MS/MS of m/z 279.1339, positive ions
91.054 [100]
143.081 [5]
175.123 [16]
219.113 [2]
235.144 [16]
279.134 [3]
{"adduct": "[M+H]+", "candidate_formulas": "C14H18N2O4 (-0.1 ppm), C12H20F2N2OS (+0.7 ppm), C11H19FN2O5 (-4.2 ppm); 10 CHNOPSFCl formulas within 5 ppm", "formula": "C14H18N2O4", "rdbe": "7", "smiles": "COC(=O)C1CNCCN1C(=O)OCc1ccccc1", "instrument": "Orbitrap ID-X", "collision_energy": "NCE 20%"}
